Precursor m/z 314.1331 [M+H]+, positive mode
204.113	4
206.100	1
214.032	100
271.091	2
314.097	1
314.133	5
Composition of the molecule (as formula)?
C17H19N3OS
Best-matching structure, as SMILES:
CN1CCN(C(=O)c2cccnc2Sc2ccccc2)CC1
Instrument:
Orbitrap ID-X
Collision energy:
NCE 30%
